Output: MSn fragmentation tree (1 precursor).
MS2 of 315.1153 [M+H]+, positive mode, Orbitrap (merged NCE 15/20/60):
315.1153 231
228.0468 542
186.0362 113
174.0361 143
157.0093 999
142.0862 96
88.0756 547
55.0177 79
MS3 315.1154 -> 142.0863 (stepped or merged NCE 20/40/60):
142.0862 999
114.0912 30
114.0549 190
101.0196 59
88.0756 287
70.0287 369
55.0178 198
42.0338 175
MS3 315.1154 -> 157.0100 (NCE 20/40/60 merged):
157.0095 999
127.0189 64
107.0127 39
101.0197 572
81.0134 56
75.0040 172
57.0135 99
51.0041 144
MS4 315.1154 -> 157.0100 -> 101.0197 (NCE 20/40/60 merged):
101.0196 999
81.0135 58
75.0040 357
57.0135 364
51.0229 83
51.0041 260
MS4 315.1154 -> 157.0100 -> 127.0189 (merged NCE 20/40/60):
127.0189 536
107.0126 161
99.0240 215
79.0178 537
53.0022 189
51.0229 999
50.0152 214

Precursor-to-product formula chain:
C14H17F2N2O4+ -(C7H5F2NO2)-> C7H12NO2+
C14H17F2N2O4+ -(C7H14N2O2)-> C7H3F2O2+ -(C2O2)-> C5H3F2+
Q: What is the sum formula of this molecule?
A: C14H16F2N2O4
Q: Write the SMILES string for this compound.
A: O=C(NCCC(=O)N1CCOCC1)c1c(F)ccc(O)c1F
